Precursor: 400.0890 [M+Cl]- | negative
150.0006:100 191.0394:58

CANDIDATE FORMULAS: C12H15N9O5 (0.0 ppm), C20H19N3O2S (-0.5 ppm), C15H19F4N3OS (+3.0 ppm), C9H22ClF2N7O2S (-4.5 ppm); 47 CHNOPSFCl formulas within 5 ppm
FORMULA: C20H19N3O2S
PRECURSOR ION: C20H19ClN3O2S-
CLASS: Benzenoids > Benzene and substituted derivatives > Anilides
GROUPS: amide; thioether; benzene ring
SMILES: Cc1ccccc1-c1nnc(CSc2ccc(NC(=O)C3CC3)cc2)o1
NAME: N-[4-({[5-(2-METHYLPHENYL)-1,3,4-OXADIAZOL-2-YL]METHYL}SULFANYL)PHENYL]CYCLOPROPANECARBOXAMIDE
INSTRUMENT: Orbitrap ID-X
COLLISION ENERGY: 60% (normalized)
